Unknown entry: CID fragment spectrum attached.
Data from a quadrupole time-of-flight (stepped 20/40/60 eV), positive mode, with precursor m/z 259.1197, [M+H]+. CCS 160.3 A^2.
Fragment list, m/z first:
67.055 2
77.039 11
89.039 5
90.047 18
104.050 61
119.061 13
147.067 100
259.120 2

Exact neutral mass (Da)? 258.1117
Parent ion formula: C13H15N4O2+
What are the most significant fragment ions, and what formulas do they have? 147.067 C7H7N4+, 77.039 C6H5+
Suggest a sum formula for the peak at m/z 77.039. C6H5+
Neutral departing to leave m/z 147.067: C6H8O2
Which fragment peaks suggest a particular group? 77.039 = phenyl
What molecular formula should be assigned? C13H14N4O2
Rings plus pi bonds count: 9
Which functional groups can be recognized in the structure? carboxylic acid, benzene ring
Compound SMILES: O=C(O)C1(n2nnc(-c3ccccc3)n2)CCCC1
Best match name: 1-(5-phenyl-2H-1,2,3,4-tetrazol-2-yl)cyclopentane-1-carboxylic acid
